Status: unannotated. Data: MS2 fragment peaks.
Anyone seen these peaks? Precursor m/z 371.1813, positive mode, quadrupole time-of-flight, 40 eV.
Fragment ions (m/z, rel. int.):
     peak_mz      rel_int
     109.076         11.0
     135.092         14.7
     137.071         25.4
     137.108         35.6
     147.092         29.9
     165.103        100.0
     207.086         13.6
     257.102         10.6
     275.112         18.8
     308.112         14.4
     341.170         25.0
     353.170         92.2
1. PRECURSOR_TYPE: [M+H]+
2. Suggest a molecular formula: C16H21F3N6O
3. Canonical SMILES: CCn1ccnc1C1OCCC1Nc1nc(N(C)C)cc(C(F)(F)F)n1
